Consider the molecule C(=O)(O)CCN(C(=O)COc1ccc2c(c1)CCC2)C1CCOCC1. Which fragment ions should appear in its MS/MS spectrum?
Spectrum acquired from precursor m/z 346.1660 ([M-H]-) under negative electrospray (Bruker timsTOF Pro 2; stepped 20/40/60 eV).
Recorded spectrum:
Mz <- c(130.043, 131.050, 133.066, 158.098, 172.098, 216.140, 274.146, 346.167)
I <- c(0.02, 0.10, 1.00, 0.15, 0.18, 0.22, 0.43, 0.25)
annotation <- c("C9H6O-", "C9H7O-", "C9H9O-", "C11H12N-", "C8H14NO3-", "C14H18NO-", "C16H20NO3-", "C19H24NO5-")
CCS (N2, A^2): 190.3
